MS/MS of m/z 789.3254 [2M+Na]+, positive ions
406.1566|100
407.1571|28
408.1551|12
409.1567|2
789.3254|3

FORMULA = C21H25N3O2S
INSTRUMENT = Bruker timsTOF Pro 2
COLLISION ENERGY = 20 eV
CCS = 286.4
